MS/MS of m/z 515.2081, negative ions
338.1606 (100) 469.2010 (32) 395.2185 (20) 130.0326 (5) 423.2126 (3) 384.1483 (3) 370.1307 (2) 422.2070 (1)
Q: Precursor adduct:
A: [M+HCOO]-
Q: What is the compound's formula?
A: C23H30N6O3S
Q: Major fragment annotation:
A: 469.2010 C23H29N6O3S-, 338.1606 C18H20N5O2-, 130.0326 C5H8NOS-
Q: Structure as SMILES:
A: n1nc2n(CCC)c(=O)c3ccc(C(=O)NC4CCCC4)cc3n2c1SCC(=O)NC(C)C
Q: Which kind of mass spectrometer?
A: Orbitrap ID-X
Q: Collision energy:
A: 20% (normalized)
